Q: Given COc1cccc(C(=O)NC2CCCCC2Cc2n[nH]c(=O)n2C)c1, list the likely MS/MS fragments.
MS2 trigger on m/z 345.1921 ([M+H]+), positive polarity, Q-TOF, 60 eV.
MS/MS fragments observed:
30-100%: [77.039 [C6H5+] 92.026 [C4H2N3+] 107.050 [C7H7O+] 135.045 [C8H7O2+]]
5-30%: [79.055 [C6H7+] 81.071 [C6H9+] 109.066 [C7H9O+] 112.051 [C4H6N3O+] 113.059 114.067 [C4H8N3O+] 194.129 [C10H16N3O+]]
0-5%: [94.042 [C4H4N3+] 98.035 [C3H4N3O+] 125.060 126.066 [C5H8N3O+]]
Ion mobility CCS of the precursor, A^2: 189.4
